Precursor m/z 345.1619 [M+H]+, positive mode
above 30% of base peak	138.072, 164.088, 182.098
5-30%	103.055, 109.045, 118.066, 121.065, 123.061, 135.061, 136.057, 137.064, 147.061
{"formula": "C19H21FN2O3", "fragments": "182.098 C10H13FNO+; 164.088 C10H11FN+; 138.072 C8H9FN+", "diagnostic_ions": "109.045 = fluorobenzyl", "smiles": "O=C(NCCc1cccc(O)c1)N1CCOC(c2cccc(F)c2)C1", "instrument": "Bruker timsTOF Pro 2", "collision_energy": "40 eV", "ccs": "180.6"}
